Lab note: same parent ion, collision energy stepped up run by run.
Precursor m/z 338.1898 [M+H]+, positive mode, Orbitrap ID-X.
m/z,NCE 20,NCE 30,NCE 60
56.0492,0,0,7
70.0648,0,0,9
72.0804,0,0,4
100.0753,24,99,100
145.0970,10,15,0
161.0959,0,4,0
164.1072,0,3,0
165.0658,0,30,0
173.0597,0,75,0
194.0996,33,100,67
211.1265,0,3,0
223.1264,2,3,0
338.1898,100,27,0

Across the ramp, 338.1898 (C17H28N3O2S+) is the base peak at the low end and 100.0753 (C5H10NO+) at the high end.
Q: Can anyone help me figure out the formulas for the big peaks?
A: 194.0996 C11H16NS+, 145.0970 C6H13N2O2+, 100.0753 C5H10NO+
Q: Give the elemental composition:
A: C17H27N3O2S
Q: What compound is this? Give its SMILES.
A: O=C(CN1CCOCC1)NCCc1nc(C2CCCCC2)cs1
